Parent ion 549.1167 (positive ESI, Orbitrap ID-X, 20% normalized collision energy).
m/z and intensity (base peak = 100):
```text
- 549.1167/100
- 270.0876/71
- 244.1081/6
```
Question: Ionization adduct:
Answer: [M+H]+
Question: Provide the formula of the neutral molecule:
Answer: C23H16F8N4O3
Question: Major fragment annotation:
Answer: 270.0876 C14H12N3O3+, 244.1081 C13H14N3O2+
Question: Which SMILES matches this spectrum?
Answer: O=C(NC)c1cc(Oc2ccc(NC(=O)Nc3cc(C(F)(C(F)(F)F)C(F)(F)F)ccc3F)cc2)ccn1
Question: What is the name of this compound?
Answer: APS6-45
